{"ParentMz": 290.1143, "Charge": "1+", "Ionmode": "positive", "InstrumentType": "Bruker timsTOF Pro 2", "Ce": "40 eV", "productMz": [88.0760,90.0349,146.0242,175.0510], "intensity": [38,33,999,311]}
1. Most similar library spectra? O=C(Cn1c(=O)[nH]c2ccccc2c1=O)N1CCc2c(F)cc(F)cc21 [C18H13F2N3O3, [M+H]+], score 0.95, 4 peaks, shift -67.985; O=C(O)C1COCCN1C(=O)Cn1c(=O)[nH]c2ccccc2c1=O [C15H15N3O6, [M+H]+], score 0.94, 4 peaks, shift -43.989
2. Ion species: [M+H]+
3. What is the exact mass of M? 289.1063
4. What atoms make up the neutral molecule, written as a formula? C14H15N3O4
5. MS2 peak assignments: 175.0510 C9H7N2O2+, 146.0242 C8H4NO2+, 88.0760 C4H10NO+
6. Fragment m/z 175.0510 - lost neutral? C5H9NO2
7. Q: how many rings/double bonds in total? 9
8. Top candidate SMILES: O=C(Cn1c(=O)[nH]c2ccccc2c1=O)N1CCOCC1
